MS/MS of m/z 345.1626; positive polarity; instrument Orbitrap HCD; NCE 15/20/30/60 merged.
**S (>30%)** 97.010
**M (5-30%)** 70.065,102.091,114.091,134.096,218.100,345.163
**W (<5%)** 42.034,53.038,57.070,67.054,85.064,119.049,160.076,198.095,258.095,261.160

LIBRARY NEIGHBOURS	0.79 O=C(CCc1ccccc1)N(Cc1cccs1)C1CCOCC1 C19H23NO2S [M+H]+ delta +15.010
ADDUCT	[M+H]+
NEUTRAL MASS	344.1558
FORMULA	C19H24N2O2S
FRAGMENTS	119.049 C8H7O+; 114.091 C6H12NO+; 102.091 C5H12NO+; 97.010 C5H5S+; 70.065 C4H8N+
SMILES	Cc1ccc(NC(=O)N(Cc2cccs2)C2CCOCC2)cc1C
